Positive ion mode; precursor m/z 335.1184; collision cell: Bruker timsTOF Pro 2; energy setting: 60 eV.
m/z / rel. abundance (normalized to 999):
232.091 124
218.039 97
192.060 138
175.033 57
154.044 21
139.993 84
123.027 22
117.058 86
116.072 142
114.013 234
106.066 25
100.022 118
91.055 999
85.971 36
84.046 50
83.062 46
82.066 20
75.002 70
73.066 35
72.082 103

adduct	[M+H]+
formula	C15H18N4O3S
name	methyl N-{1-[(5-benzyl-1,3,4-thiadiazol-2-yl)carbamoyl]-1-methylethyl}carbamate
smiles	CC(C)(NC(=O)OC)C(=O)Nc1nnc(Cc2ccccc2)s1
